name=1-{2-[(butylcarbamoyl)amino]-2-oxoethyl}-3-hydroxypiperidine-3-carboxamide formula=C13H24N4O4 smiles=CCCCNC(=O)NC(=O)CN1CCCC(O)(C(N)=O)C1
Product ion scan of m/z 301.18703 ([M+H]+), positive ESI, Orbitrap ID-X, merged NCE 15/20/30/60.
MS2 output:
- +++, 30-100%: 112.07550 [C6H10NO+], 228.09810 [C9H14N3O4+]
- ++, 5-30%: 82.06487 [C5H8N+], 96.08054 [C6H10N+], 139.08653 [C7H11N2O+], 157.09718 [C7H13N2O2+]
- +, 0-5%: 99.06765 [C5H9NO+], 155.08152 [C7H11N2O2+]
